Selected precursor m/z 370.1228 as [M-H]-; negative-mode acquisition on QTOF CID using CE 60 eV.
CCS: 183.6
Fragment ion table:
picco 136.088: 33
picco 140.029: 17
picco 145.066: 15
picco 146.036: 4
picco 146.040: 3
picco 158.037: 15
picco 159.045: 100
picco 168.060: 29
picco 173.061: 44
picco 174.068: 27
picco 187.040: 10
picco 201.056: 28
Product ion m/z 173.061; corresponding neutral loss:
C8H11N3OS
What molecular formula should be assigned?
C19H21N3O3S
Any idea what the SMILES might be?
c1c(O)c(CC)cc2c(CSc3nnc(C4CC4)n3CC)cc(=O)oc12
